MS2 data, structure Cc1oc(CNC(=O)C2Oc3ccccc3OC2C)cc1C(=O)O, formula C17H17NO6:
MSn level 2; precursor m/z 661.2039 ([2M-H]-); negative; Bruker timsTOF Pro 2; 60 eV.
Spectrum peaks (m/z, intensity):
108.021:9 108.046:8 109.029:16 110.061:100 137.026:7 175.043:7 178.086:9 192.065:4
